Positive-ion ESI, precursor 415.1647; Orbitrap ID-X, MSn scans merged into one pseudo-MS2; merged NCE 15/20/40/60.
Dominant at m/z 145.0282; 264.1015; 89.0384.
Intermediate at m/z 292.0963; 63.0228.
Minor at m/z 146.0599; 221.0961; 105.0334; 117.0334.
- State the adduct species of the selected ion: [M+H]+
- Best-fit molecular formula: C25H22N2O4
- Annotate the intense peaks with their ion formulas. 292.0963 C18H14NO3+, 264.1015 C17H14NO2+, 145.0282 C9H5O2+, 89.0384 C7H5+, 63.0228 C5H3+
- Proposed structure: COc1cccc(NC(=O)C(Cc2ccccc2)NC(=O)c2cc3ccccc3o2)c1
- So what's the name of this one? EiM08-08779
